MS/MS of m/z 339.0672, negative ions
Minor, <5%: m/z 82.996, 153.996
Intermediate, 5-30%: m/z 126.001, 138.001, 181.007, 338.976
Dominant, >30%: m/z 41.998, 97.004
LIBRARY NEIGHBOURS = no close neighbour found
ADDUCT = [M-H]-
FORMULA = C15H12N6O2S
FRAGMENTS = 82.996 C4H3S-, 41.998 CNO-
DIAGNOSTIC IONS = 41.998 = cyanate
GROUPS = amide; benzene ring; thiophene
SMILES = C(NC(=O)c1cccs1)c1nc(-c2ccc3nnn(C)c3c2)no1
INSTRUMENT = Orbitrap ID-X
COLLISION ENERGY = NCE 30
